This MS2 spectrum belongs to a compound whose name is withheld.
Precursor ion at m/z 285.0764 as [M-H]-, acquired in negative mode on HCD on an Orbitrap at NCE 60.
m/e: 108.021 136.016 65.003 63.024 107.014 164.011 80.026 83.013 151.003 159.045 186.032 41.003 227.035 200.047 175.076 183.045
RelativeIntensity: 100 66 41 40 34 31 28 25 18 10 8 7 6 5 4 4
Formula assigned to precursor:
C16H13O5-
Fragment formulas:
164.011 C8H4O4-; 136.016 C7H4O3-; 108.021 C6H4O2-; 107.014 C6H3O2-; 63.024 C5H3-
Precursor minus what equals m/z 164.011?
C8H9O
Provide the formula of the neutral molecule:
C16H14O5
Is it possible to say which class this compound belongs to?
Phenylpropanoids and polyketides > Flavonoids > O-methylated flavonoids
Identity:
Isosakuranetin
Annotation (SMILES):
COc1ccc(C2CC(=O)c3c(O)cc(O)cc3O2)cc1
